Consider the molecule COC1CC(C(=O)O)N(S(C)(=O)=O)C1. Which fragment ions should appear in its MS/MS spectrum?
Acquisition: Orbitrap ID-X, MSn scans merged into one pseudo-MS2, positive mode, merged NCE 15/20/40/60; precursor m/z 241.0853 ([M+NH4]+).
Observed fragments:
**Tall (30-100%)** 68.049 [C4H6N+]	146.027 [C5H8NO2S+]	178.053 [C6H12NO3S+]
**Medium (5-30%)** 78.985 [CH3O2S+]	100.076 [C5H10NO+]	224.059 [C7H14NO5S+]
**Short (0-5%)** 41.039 [C3H5+]	82.065 [C5H8N+]	99.068 [C5H9NO+]	162.974	180.984
